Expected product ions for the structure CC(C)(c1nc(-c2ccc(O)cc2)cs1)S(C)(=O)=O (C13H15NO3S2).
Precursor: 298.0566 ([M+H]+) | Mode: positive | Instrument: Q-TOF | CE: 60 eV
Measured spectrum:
77.039 98
79.055 100
89.039 124
107.050 999
118.042 238
123.027 254
133.011 605
150.014 336
151.021 424
204.048 445
218.064 654
220.059 57
